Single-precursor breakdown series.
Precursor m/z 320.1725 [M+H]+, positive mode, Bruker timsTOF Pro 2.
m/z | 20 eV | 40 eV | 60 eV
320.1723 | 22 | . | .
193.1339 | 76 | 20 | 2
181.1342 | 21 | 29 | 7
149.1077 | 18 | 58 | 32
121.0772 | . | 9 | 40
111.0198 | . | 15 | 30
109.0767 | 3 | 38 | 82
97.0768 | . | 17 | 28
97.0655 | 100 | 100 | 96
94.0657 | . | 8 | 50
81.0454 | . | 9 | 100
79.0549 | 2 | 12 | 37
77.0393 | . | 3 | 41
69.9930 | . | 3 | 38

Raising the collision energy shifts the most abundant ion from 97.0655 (C6H9O+) to 81.0454 (C4H5N2+).
Question: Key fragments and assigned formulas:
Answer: 193.1339 C11H17N2O+, 181.1342 C10H17N2O+, 149.1077 C9H13N2+, 121.0772 C7H9N2+, 111.0198 C4H3N2O2+, 109.0767 C6H9N2+, 97.0768 C5H9N2+, 97.0655 C6H9O+
Question: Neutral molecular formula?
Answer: C15H21N5O3
Question: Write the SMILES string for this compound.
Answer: CCn1cc(C2OCCCC2CNC(=O)c2nonc2C)cn1
Question: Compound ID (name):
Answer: N-{[(2R,3S)-2-(1-ethyl-1H-pyrazol-4-yl)oxan-3-yl]methyl}-4-methyl-1,2,5-oxadiazole-3-carboxamide
